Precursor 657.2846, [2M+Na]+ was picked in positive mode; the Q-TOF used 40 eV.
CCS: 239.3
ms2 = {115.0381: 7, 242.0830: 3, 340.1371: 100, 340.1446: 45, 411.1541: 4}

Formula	C15H19N5O3
Smiles	Cc1cc(N2CCC(N3C(=O)C4CCCN4C3=O)C2=O)n(C)n1
